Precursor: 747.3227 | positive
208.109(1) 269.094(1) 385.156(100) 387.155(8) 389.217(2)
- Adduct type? [2M+Na]+
- what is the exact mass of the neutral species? 362.1664
- Based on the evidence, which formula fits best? C19H26N2O3S
- Functional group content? amide, sulfonamide, benzene ring, piperidine
- Structural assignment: CS(=O)(=O)N1CCCC(C(=O)N(C2CC2)C2CCc3ccccc32)C1
- MS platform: Bruker timsTOF Pro 2
- CE: stepped 20/40/60 eV
- Collision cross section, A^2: 254.1
